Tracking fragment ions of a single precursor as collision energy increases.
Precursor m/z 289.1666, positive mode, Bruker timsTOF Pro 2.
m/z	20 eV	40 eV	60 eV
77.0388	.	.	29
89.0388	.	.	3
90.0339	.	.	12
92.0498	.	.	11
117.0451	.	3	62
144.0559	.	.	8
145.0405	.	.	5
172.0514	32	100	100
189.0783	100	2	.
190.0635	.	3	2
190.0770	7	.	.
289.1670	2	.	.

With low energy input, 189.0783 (C9H9N4O+) is the prominent product ion; with high energy input, 172.0514 (C9H6N3O+) is.
Adduct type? [M+H]+. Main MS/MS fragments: 189.0783 C9H9N4O+; 172.0514 C9H6N3O+; 92.0498 C6H6N+; 77.0388 C6H5+. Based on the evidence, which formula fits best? C15H20N4O2. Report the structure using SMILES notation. CCCC(C)(CO)NC(=O)c1ncn(-c2ccccc2)n1. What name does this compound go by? N-(1-hydroxy-2-methylpentan-2-yl)-1-phenyl-1H-1,2,4-triazole-3-carboxamide.
